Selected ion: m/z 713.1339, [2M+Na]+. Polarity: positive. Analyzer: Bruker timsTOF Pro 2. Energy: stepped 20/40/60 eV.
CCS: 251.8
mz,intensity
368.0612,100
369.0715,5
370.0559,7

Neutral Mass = 345.0718
Formula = C15H15N5OS2
Precursor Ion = C30H30N10NaO2S4+
Fragments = 368.0612 C15H15N5NaOS2+
